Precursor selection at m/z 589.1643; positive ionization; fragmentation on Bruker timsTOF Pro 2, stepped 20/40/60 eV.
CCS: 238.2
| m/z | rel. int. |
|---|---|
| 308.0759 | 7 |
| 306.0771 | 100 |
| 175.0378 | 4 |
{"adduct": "[2M+Na]+", "formula": "C13H17NO4S", "fragments": "306.0771 C13H17NNaO4S+"}
